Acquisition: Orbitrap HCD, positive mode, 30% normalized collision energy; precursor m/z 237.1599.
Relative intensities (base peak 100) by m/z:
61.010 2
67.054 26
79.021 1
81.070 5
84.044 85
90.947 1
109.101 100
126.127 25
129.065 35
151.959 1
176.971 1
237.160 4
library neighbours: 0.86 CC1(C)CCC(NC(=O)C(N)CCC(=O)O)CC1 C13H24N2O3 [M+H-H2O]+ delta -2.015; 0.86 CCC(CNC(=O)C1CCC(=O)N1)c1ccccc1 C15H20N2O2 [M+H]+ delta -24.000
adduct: [M+H-H2O]+
candidate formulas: C13H22N2O3 (+0.6 ppm), C11H24F2N2S (+1.4 ppm), C7H23N6O2P (+4.6 ppm); 5 CHNOPSFCl formulas within 5 ppm
formula: C13H22N2O3
precursor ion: C13H21N2O2+
smiles: CC1CCCC(O)(CNC(=O)C2CCC(=O)N2)C1
